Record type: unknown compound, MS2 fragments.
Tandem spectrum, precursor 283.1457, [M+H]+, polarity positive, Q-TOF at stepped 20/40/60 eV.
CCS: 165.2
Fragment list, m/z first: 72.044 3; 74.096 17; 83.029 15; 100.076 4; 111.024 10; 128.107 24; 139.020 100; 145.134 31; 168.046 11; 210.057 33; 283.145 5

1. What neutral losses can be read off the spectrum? C4H11N (diethylamine) to 210.057
2. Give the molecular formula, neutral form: C14H19FN2O3
3. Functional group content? amide, phenol, benzene ring, aryl fluoride
4. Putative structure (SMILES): CCN(CC)C(=O)CCNC(=O)c1ccc(F)cc1O
